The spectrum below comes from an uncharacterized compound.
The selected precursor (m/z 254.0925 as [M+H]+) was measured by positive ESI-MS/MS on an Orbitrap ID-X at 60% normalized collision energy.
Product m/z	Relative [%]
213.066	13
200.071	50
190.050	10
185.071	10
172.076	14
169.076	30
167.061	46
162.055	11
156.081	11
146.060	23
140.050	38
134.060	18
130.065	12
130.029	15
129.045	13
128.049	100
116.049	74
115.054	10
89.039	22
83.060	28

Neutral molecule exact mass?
253.0851
Provide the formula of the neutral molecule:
C14H11N3O2
What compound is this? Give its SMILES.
c1(-n2ccnc2C)cc(C(=O)O)c2ccccc2n1
Name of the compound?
2-(2-methyl-1H-imidazol-1-yl)quinoline-4-carboxylic acid
